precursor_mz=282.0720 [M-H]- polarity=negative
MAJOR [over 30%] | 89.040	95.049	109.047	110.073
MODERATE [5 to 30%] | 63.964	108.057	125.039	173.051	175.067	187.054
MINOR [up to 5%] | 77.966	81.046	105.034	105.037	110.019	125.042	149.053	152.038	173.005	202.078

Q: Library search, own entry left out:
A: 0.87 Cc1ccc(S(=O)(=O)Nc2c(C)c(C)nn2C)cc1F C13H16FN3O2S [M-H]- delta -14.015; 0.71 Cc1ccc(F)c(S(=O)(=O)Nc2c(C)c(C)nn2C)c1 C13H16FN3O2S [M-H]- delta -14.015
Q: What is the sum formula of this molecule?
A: C12H14FN3O2S
Q: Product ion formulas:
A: 110.073 C5H8N3-; 109.047 C7H6F-; 108.057 C5H6N3-; 89.040 C7H5-; 63.964 O2S-
Q: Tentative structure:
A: Cc1cc(NS(=O)(=O)c2ccc(C)c(F)c2)n(C)n1
Q: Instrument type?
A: Bruker timsTOF Pro 2
Q: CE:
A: 60 eV
Q: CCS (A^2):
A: 163.1
